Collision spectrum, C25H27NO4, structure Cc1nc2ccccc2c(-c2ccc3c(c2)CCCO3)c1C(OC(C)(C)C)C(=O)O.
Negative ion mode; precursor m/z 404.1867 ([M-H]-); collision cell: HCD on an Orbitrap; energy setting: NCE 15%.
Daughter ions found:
303.1250, 1.00; 274.1226, 0.11
